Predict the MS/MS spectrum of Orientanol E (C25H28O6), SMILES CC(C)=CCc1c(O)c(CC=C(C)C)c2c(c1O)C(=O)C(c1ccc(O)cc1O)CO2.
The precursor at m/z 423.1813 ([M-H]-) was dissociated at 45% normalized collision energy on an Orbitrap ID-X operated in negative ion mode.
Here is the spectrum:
high, > 30 %: [161.0239,261.1479]
mid, 5–30 %: [124.0164,192.0781,193.0857,193.1590,217.1589]
